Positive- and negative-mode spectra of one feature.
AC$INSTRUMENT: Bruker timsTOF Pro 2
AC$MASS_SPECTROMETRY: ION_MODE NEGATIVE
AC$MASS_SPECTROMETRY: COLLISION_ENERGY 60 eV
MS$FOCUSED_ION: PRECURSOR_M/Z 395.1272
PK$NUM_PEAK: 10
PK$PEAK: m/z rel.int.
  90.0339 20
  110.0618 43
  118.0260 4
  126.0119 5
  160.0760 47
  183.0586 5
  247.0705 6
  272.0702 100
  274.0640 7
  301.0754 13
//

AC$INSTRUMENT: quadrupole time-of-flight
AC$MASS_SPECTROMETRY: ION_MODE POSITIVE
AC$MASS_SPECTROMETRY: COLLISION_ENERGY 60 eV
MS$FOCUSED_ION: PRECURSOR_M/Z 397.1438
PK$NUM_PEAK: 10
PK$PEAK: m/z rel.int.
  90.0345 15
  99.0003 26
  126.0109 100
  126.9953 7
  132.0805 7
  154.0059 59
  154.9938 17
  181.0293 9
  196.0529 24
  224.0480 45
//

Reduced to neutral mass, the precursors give 396.1345 from 395.1272 as [M-H]-; 396.1365 from 397.1438 as [M+H]+.
Chemical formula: C21H21ClN4O2. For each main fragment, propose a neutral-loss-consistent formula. from the [M+H]+ precursor, 224.0480 C11H11ClNO2+, 196.0529 C10H11ClNO+, 154.0059 C7H5ClNO+, 126.0109 C6H5ClN+, 90.0345 C6H4N+. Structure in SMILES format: Cc1cc(NC(=O)c2cc(NC(=O)C(C)C)ccc2Cl)n(-c2ccccc2)n1. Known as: 2-chloro-N-(3-methyl-1-phenyl-1H-pyrazol-5-yl)-5-(2-methylpropanamido)benzamide.
